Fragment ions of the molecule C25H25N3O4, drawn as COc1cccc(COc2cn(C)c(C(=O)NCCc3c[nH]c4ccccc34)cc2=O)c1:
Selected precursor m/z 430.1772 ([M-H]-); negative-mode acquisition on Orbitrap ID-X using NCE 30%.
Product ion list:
n | m/z | Intensity | Annotation
:--- | :--- | :--- | :---
1 | 41.9980 | 100 | CNO-
2 | 185.0710 | 51 | C11H9N2O-
3 | 244.0968 | 26 | C14H14NO3-
4 | 180.0531 | 22 | C8H8N2O3-
5 | 167.0453 | 12 | C7H7N2O3-
6 | 309.1112 | 12 | 
7 | 123.0319 | 11 | C6H5NO2-
8 | 330.0459 | 10 | 
9 | 135.0444 | 8 | C8H7O2-
10 | 230.0811 | 7 | C13H12NO3-
11 | 108.0450 | 6 | C6H6NO-
12 | 430.1771 | 6 | C25H24N3O4-
13 | 362.0715 | 4 | 
14 | 229.0731 | 4 | C13H11NO3-
15 | 215.0579 | 3 | 
16 | 109.0164 | 3 | 
17 | 161.0605 | 2 | 
